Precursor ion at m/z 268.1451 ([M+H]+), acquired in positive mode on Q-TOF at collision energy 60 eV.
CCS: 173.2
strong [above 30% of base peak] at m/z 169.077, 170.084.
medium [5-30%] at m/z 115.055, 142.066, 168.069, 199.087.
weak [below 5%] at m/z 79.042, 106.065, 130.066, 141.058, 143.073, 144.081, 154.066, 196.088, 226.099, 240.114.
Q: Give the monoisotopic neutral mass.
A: 267.1372
Q: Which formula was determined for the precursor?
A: C16H18N3O+
Q: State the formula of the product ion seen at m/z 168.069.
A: C11H8N2+
Q: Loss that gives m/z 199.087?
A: C4H7N
Q: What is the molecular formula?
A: C16H17N3O
Q: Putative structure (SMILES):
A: O=C(c1ccc(Nc2ccncc2)cc1)N1CCCC1
